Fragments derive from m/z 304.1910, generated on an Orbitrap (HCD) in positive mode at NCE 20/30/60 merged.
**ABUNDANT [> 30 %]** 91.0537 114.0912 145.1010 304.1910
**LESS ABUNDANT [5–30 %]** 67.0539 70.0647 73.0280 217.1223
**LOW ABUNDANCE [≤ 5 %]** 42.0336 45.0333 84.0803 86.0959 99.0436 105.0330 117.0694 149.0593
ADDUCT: [M+H]+
PRECURSOR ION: C18H26NO3+
NEUTRAL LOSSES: C4H9NO (morpholine) to 217.1223
FORMULA: C18H25NO3
SMILES: O=C(OCCN1CCOCC1)C1(c2ccccc2)CCCC1
